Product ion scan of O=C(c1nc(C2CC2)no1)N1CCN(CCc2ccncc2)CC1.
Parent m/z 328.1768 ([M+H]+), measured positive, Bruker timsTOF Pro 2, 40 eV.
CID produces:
97.0411 2
97.0772 10
109.0398 28
125.0719 32
139.0510 2
140.0812 2
164.1177 2
180.0769 6
206.0927 4
207.1248 6
235.1193 100
CCS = 192.6
